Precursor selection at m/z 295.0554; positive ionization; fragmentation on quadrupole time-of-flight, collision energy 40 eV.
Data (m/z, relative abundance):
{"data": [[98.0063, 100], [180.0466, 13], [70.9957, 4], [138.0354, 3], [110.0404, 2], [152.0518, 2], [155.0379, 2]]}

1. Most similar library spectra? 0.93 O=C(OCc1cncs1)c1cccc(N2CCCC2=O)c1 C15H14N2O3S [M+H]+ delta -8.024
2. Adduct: [M+H]+
3. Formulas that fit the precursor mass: C12H10N2O7 (-2.3 ppm), C13H11FN2O3S (+2.3 ppm), C8H15ClN6S2 (-2.3 ppm), C13H6N6O3 (-6.9 ppm), C13H14ClF3S (+8.3 ppm); 65 CHNOPSFCl formulas within 10 ppm
4. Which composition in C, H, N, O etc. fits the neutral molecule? C13H11FN2O3S
5. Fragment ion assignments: 180.0466 C9H7FNO2+; 138.0354 C7H5FNO+; 98.0063 C4H4NS+
6. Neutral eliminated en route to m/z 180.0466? C4H5NOS
7. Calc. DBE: 9
8. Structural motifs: ester; amide; benzene ring; thiazole; aryl fluoride
9. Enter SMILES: CC(=O)Nc1ccc(F)c(C(=O)OCc2cncs2)c1
